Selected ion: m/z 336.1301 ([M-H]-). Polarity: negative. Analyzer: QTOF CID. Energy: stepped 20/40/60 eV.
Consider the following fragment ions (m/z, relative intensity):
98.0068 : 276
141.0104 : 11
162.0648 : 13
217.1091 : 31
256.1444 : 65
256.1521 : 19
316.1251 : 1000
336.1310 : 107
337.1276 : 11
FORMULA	C15H20FN5OS
SMILES	Cc1nscc1C(=O)NCC1CC(F)CN1Cc1nccn1C
